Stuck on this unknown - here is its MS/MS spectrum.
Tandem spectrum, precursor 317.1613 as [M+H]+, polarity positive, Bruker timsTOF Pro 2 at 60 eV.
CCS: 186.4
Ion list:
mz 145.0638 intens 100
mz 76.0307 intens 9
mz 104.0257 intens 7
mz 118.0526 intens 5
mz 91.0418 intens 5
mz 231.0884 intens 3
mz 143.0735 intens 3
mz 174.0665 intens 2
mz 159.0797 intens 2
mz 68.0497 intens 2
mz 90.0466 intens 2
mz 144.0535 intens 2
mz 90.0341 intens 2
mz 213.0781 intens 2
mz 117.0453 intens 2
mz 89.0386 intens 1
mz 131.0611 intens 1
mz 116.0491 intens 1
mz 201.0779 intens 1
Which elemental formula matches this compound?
C16H20N4O3
What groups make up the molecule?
amide, methoxy, benzene ring, pyrrolidine
Which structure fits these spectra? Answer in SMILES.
COCC1CC(OC)CN1C(=O)c1ccc(-n2cnnc2)cc1
